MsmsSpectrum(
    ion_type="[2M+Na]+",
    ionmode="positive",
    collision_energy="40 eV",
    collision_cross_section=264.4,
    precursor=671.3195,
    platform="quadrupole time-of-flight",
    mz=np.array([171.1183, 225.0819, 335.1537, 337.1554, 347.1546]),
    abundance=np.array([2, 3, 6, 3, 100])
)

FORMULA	C17H22F2N2O2
SMILES	CC(C)(C)c1ccc(C(=O)NCC(=O)N2CCC2C(F)F)cc1
